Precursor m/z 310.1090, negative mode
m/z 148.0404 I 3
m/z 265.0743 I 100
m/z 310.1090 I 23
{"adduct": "[M-H]-", "formula": "C18H17NO4", "fragments": "265.0743 C16H11NO3-", "smiles": "Cc1cc(NC(=O)c2coc3ccccc23)ccc1OCCO", "instrument": "Bruker timsTOF Pro 2", "collision_energy": "20 eV", "ccs": "180.3"}
